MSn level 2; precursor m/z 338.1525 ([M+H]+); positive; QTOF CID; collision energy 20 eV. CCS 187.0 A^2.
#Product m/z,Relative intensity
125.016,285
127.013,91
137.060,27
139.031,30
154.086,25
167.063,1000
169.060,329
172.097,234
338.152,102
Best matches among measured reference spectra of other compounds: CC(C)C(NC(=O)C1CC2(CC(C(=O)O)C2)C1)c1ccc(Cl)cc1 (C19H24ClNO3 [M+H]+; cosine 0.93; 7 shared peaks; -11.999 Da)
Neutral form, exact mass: 337.1445
Which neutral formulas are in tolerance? C18H24ClNO3 (+2.2 ppm), C16H26ClF2NS (+2.9 ppm), C11H18F3N7O2 (-6.5 ppm), C12H24F4NO3P (+6.6 ppm); 49 CHNOPSFCl formulas within 10 ppm
Formula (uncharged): C18H24ClNO3
Assign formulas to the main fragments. 172.097 C8H14NO3+, 167.063 C10H12Cl+, 125.016 C7H6Cl+
SMILES: CC(C)C(NC(=O)C1CCC(C(=O)O)CC1)c1ccc(Cl)cc1
